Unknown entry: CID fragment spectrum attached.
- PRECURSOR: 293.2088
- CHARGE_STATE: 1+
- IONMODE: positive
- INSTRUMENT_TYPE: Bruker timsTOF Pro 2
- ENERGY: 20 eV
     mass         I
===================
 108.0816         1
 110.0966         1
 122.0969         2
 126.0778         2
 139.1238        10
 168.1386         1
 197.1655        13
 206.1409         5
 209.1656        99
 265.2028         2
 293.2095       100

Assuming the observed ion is [M+H]+, M is 293.2088 - 1.0073 = 292.2015 Da.
Filtering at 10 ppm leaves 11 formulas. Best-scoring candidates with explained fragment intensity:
C14H24N6O +1.2 ppm, 100%
C11H25FN6O2 -2.7 ppm, 93%
C12H29N4O2P -4.4 ppm, 25%
C13H29ClN4O -5.0 ppm, 5%
C13H28N2O5 +5.8 ppm, 5%
Taking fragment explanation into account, C14H24N6O ranks highest (+1.2 ppm; RDBE 6).
Formulas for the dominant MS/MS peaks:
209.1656 C12H21N2O+, loss of C2H4N4
206.1409 C10H16N5+, loss of C4H9NO
197.1655 C11H21N2O+, loss of C3H4N4
139.1238 C8H15N2+, loss of C6H10N4O
Product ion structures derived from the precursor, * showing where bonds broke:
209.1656 *CN1CCC2(CC1)CC2NC(=O)C(C)C
206.1409 *C1CC12CCN(Cc1nnn(C)n1)CC2
197.1655 *N1CCC2(CC1)CC2NC(=O)C(C)C
139.1238 *CN1CCC2(CC1)CC2N*
Best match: CC(C)C(=O)NC1CC12CCN(Cc1nnn(C)n1)CC2 [C14H24N6O]
